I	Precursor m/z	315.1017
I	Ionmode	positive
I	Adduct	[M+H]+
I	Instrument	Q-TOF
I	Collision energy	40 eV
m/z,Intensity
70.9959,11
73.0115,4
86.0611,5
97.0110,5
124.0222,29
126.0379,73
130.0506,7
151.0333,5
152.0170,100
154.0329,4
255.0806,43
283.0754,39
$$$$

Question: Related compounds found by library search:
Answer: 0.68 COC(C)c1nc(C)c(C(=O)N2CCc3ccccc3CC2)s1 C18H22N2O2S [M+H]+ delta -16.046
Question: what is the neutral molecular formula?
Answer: C13H18N2O5S
Question: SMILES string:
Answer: COC(C)c1nc(C)c(C(=O)N2CCOC(C(=O)O)C2)s1
